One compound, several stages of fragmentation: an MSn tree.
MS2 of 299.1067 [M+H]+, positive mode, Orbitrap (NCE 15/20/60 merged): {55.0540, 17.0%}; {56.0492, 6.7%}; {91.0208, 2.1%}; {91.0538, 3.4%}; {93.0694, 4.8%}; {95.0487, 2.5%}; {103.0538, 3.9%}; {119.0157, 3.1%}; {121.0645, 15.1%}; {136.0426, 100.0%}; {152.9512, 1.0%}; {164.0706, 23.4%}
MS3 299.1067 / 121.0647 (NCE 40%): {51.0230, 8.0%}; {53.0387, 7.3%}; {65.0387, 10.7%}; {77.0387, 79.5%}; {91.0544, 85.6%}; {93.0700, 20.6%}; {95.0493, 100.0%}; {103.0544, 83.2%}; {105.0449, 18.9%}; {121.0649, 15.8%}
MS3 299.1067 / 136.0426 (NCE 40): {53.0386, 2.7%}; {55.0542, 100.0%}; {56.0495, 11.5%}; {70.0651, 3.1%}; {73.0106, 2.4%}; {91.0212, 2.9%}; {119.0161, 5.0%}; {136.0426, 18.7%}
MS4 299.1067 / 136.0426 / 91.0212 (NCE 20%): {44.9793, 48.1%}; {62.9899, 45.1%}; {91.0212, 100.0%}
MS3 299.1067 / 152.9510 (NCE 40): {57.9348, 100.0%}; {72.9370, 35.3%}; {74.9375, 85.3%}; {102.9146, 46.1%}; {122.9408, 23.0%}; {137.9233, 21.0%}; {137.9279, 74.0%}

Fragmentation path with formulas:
C13H19N2O4S+, minus C5H10N2O3S gives C8H9O+
C13H19N2O4S+, minus C9H9NO2 gives C4H10NO2S+, minus CH3NO gives C3H7OS+
- Composition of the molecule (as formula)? C13H18N2O4S
- Please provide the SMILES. O=C(NCCc1ccc(O)cc1)NC1CCS(=O)(=O)C1
